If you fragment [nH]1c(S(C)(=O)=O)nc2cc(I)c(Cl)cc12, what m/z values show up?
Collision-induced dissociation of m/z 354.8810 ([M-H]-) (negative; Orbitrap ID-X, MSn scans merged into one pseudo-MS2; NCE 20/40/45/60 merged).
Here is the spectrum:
mass|RA (%)|label
74.0032|33|
86.0033|12|
101.0137|12|
113.0141|24|C7HN2-
114.0220|8|C7H2N2-
126.9044|100|I-
147.9825|8|C7HClN2-
148.9904|71|C7H2ClN2-
152.9851|5|
161.8726|10|
193.0067|13|C8H5N2O2S-
227.9754|37|C8H5ClN2O2S-
274.8864|5|C7HClIN2-
275.8939|36|C7H2ClIN2-
291.8888|6|
354.8792|92|C8H5ClIN2O2S-
